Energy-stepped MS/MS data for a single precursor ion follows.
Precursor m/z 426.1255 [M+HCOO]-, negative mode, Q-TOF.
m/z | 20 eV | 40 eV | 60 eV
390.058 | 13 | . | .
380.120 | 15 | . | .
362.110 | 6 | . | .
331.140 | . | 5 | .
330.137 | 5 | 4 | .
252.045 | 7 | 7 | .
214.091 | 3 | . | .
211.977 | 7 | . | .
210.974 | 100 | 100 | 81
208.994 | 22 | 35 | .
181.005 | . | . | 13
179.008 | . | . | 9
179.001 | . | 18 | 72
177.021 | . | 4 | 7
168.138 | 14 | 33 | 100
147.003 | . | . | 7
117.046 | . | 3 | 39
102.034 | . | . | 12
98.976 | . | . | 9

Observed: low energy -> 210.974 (C8H4ClN2OS-) base peak; high energy -> 168.138 (C10H18NO-) base peak.
1. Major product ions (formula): 380.120 C18H23ClN3O2S-, 210.974 C8H4ClN2OS-, 208.994 C9H6ClN2S-, 168.138 C10H18NO-, 117.046 C7H5N2-, 102.034 C7H4N-
2. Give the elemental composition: C18H24ClN3O2S
3. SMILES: CC1CCCC(NC(=O)CS(=O)Cc2cn3cc(Cl)ccc3n2)C1C
